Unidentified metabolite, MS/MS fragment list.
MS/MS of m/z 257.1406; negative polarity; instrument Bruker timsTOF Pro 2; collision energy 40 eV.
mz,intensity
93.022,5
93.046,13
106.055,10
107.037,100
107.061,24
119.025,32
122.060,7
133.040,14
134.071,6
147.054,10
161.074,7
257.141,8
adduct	[M-H]-
formula	C14H18N4O
smiles	n1cc[nH]c1C1CCCN1Cc1cncc(OC)c1
